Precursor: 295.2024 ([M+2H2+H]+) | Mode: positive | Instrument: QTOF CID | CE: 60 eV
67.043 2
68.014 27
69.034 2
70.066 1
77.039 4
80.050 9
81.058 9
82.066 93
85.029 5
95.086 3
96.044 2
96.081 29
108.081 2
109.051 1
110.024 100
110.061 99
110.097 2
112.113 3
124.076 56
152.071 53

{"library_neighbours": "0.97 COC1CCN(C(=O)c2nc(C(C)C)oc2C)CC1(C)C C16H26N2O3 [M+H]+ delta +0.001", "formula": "C16H22N2O3", "fragments": "152.071 C8H10NO2+; 124.076 C7H10NO+; 110.061 C6H8NO+; 110.024 C5H4NO2+; 82.066 C5H8N+", "groups": "amide; methoxy; benzene ring; pyrrolidine", "smiles": "COCc1cccc(CC(=O)N2CC(C)C(C(N)=O)C2)c1"}
